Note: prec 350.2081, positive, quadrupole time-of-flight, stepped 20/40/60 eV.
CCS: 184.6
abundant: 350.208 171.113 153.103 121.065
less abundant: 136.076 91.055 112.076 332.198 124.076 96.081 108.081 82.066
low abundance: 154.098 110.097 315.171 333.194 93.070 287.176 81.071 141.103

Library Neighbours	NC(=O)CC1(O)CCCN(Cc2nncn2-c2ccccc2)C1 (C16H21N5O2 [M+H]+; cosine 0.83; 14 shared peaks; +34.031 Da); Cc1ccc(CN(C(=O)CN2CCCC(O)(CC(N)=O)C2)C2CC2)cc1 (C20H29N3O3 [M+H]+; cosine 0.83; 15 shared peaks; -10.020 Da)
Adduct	[M+H]+
Candidate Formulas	C18H27N3O4 (+1.9 ppm), C16H32FN3S2 (-3.9 ppm), C13H28ClN7O2 (+4.4 ppm), C11H24FN9O3 (+6.3 ppm); 29 CHNOPSFCl formulas within 10 ppm
Formula	C18H27N3O4
Name	2-[3-(carbamoylmethyl)-3-hydroxypiperidin-1-yl]-N-[(2-methoxyphenyl)methyl]-N-methylacetamide
Smiles	COc1ccccc1CN(C)C(=O)CN1CCCC(O)(CC(N)=O)C1
